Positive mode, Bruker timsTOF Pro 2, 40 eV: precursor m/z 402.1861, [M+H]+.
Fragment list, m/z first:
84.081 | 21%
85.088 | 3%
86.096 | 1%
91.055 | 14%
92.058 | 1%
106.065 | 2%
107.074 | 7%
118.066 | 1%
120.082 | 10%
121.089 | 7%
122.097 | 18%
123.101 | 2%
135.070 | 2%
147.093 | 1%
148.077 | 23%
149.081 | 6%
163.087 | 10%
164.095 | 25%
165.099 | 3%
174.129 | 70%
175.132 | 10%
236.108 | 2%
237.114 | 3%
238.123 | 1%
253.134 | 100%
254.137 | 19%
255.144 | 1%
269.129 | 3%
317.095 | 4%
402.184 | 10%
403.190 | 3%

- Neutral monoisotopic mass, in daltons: 401.1773
- Which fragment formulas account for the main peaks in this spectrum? 253.134 C16H17N2O+, 164.095 C9H12N2O+, 163.087 C9H11N2O+, 148.077 C9H10NO+, 122.097 C8H12N+, 120.082 C8H10N+, 91.055 C7H7+, 84.081 C5H10N+
- Proposed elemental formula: C21H27N3O3S
- Ring/double-bond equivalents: 10
- Which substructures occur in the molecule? amide, aniline nitrogen, sulfonamide, benzene ring, piperidine
- Proposed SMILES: CN(C)c1cccc(C(=O)NCc2ccc(S(=O)(=O)N3CCCCC3)cc2)c1
